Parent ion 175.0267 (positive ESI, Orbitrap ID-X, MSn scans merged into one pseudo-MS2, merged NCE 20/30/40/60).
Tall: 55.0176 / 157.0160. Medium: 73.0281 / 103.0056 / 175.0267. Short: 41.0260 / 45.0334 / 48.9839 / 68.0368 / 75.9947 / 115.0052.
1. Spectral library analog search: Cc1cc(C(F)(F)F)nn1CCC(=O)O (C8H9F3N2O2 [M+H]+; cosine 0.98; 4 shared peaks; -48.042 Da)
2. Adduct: [M+H]+
3. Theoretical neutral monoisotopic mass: 174.0196
4. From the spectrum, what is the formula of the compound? C6H7ClN2O2
5. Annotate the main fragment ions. 157.0160 C6H6ClN2O+; 103.0056 C3H4ClN2+; 73.0281 C3H5O2+; 55.0176 C3H3O+
6. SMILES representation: O=C(O)CCn1cc(Cl)cn1
